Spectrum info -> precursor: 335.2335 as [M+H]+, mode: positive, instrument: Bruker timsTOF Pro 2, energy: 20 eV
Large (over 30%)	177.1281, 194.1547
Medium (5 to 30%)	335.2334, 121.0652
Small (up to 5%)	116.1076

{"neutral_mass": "334.2256", "precursor_ion": "C19H31N2O3+", "formula": "C19H30N2O3", "name": "1-(4-hydroxycyclohexyl)-3-{2-[4-(2-methylpropoxy)phenyl]ethyl}urea", "smiles": "CC(C)COc1ccc(CCNC(=O)NC2CCC(O)CC2)cc1"}
